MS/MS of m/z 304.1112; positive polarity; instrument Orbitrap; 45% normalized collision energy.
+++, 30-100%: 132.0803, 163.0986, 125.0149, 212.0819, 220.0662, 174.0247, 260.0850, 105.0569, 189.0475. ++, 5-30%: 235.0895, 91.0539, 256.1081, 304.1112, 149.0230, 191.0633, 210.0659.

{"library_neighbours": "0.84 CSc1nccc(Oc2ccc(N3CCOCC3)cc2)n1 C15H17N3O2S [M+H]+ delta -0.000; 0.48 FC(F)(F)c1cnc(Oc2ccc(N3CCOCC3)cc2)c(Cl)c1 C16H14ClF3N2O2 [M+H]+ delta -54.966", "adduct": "[M+H]+", "formula": "C15H17N3O2S", "fragments": "220.0662 C11H12N2OS+; 174.0247 C9H6N2S+; 132.0803 C9H10N+", "groups": "methoxy, benzene ring, furan", "smiles": "COc1ccc(C(C)=NNC(=S)NCc2ccco2)cc1"}
